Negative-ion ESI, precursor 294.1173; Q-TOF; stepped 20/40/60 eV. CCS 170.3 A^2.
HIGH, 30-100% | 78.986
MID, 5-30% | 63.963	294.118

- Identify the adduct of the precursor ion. [M-H]-
- Enter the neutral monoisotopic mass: 295.1242
- Give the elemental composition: C15H21NO3S
- Formula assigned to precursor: C15H20NO3S-
- Assign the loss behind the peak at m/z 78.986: C14H17NO
- Resolved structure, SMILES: CS(=O)(=O)CCC(=O)NC(Cc1ccccc1)C1CC1
